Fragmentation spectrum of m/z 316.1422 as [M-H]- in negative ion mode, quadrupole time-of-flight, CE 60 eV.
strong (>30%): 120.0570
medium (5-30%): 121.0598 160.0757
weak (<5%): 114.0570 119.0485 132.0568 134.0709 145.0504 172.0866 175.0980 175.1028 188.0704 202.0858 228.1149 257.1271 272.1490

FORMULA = C15H19N5O3
SMILES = Cc1nn(C)c(C)c1-c1cc(C(=O)N2CCCC2C(=O)O)[nH]n1
